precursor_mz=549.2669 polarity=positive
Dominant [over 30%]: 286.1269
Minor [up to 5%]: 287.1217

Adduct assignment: [2M+Na]+. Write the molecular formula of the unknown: C12H17N5O2. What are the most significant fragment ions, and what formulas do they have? 286.1269 C12H17N5NaO2+. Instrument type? Bruker timsTOF Pro 2. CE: 60 eV. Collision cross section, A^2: 229.5.
